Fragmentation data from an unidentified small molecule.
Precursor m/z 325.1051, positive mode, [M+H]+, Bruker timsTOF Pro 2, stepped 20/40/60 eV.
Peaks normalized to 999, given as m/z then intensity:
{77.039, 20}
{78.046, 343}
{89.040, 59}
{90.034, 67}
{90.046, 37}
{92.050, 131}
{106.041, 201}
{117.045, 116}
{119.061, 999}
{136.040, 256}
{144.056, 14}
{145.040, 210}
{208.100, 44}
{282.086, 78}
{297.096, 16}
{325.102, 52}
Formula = C15H12N6O3
Smiles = O=C(NCc1ccc([N+](=O)[O-])cc1)c1cccc(-n2cnnn2)c1
Name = N-[(4-nitrophenyl)methyl]-3-(1H-1,2,3,4-tetrazol-1-yl)benzamide
